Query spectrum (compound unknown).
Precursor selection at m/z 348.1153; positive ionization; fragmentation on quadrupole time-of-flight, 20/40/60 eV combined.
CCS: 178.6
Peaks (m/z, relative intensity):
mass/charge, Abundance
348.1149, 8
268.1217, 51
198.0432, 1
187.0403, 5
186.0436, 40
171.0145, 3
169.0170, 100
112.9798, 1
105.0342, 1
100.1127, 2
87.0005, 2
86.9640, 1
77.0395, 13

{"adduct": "[M+H]+", "precursor_ion": "C14H23ClN3O3S+", "fragments": "268.1217 C13H19ClN3O+; 186.0436 C7H9ClN3O+; 169.0170 C7H6ClN2O+", "formula": "C14H22ClN3O3S", "smiles": "CCC(CC)(CNC(=O)c1[nH]nc(C2CC2)c1Cl)S(C)(=O)=O"}
